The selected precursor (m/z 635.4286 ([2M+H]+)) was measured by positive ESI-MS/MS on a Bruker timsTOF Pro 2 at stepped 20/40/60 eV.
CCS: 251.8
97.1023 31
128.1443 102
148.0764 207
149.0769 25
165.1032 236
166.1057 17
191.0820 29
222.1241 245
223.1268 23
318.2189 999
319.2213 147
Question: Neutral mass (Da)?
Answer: 317.2103
Question: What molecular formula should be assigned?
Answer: C18H27N3O2
Question: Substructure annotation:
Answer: amide, urea, benzene ring
Question: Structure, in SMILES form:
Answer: CC(=O)Nc1cccc(CNC(=O)N(C)C2CCCCCC2)c1
